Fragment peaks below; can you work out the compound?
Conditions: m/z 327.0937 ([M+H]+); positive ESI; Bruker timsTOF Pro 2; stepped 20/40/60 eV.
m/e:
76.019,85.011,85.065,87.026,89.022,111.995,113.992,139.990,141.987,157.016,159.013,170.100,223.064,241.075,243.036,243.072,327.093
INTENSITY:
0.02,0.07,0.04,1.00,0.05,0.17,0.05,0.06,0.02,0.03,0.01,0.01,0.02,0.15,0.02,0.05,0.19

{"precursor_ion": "C15H20ClN2O2S+", "fragments": "241.075 C11H14ClN2O2+, 157.016 C6H6ClN2O+, 139.990 C6H3ClNO+, 111.995 C5H3ClN+, 87.026 C4H7S+, 85.065 C5H9O+, 85.011 C4H5S+", "formula": "C15H19ClN2O2S", "smiles": "C(C1CCCO1)N(C(=O)c1ccc(Cl)cn1)C1CCSC1"}
